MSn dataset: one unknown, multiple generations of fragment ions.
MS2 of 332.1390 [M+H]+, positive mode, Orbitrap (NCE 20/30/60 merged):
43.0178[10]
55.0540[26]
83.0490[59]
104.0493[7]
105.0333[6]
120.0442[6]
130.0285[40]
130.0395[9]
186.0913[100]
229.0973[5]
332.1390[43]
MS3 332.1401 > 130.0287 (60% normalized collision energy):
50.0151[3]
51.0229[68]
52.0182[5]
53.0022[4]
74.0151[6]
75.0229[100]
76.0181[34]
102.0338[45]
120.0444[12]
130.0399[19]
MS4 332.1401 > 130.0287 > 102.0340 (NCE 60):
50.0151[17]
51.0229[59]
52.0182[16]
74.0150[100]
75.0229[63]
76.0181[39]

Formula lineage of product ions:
C20H18N3O2+ -(C12H14N2O)-> C8H4NO+ -(CO)-> C7H4N+
Formula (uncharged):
C20H17N3O2
Assigned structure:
Cc1oc(-c2ccccc2)nc1CCNC(=O)c1cccc(C#N)c1
